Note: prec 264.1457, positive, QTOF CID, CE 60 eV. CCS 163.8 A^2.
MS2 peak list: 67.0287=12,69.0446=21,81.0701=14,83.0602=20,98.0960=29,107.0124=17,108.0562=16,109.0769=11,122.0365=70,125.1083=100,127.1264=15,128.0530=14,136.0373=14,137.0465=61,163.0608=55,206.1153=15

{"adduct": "[M+H]+", "formula": "C12H17N5O2", "smiles": "Cn1c(=O)[nH]c(=O)c2[nH]c(N3CCCCCC3)nc21"}
